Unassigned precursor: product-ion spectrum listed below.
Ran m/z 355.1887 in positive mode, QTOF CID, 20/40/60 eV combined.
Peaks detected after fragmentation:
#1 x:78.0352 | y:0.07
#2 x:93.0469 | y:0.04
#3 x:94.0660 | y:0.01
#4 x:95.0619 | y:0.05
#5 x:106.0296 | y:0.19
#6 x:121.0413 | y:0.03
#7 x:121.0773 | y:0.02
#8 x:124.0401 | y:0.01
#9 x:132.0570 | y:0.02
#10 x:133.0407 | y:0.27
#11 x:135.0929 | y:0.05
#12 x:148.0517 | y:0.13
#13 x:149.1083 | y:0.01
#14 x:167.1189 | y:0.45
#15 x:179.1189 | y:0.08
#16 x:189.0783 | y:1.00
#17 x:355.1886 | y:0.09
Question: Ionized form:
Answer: [M+H]+
Question: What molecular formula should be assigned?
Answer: C18H22N6O2
Question: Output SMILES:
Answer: Cc1noc(-c2cccnc2NCC2CCCOC2c2cnn(C)c2)n1
